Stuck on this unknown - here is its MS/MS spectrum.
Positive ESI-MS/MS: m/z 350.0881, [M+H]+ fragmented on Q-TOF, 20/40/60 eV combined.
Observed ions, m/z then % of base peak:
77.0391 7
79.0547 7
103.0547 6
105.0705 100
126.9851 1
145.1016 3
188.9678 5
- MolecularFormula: C17H19NO3S2
- Can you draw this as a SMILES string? Cc1cccc(CN(C(=O)c2sccc2S(C)(=O)=O)C2CC2)c1
